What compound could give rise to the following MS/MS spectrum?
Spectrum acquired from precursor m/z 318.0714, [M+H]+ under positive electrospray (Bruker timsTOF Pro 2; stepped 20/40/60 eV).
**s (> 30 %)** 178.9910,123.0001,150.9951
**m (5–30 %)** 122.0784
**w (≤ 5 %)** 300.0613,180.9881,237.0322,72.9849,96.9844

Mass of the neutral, [M+H]+ basis: 318.0714 - 1.0073 = 317.0641 Da
Mass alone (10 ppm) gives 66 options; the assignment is C14H14ClF2NO3, error +3.5 ppm, RDBE 7.
Fragment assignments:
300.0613 C14H13ClF2NO2+, loss of water (H2O)
123.0001 C7H4Cl+, loss of C7H11F2NO3
122.0784 C5H10F2N+, loss of C9H5ClO3
Candidate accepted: CC(O)CN(CC(F)F)C(=O)c1ccc(Cl)c2occc12, C14H14ClF2NO3.
